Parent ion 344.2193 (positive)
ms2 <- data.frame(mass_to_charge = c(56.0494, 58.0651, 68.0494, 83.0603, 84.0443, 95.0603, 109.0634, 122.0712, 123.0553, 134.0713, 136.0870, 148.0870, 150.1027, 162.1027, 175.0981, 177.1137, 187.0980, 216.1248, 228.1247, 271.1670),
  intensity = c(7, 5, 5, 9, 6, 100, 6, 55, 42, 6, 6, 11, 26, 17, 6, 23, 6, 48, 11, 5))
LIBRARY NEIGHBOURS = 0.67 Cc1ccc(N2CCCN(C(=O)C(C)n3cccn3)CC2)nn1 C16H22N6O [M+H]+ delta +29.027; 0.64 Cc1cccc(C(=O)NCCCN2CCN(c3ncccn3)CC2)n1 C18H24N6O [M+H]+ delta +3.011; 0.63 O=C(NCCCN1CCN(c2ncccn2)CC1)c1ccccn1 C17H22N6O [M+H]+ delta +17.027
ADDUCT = [M+H]+
NEUTRAL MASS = 343.2121
FORMULA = C17H25N7O
PRECURSOR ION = C17H26N7O+
FRAGMENTS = 216.1248 C11H14N5+, 177.1137 C9H13N4+, 162.1027 C9H12N3+, 150.1027 C8H12N3+, 148.0870 C8H10N3+, 123.0553 C6H7N2O+, 122.0712 C6H8N3+, 95.0603 C5H7N2+
RDBE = 9
SMILES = c1(C2CCCN(C(=O)C(c3cncn3C)N(C)C)C2)ccnc(N)n1
INSTRUMENT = Orbitrap ID-X
COLLISION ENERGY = NCE 60%
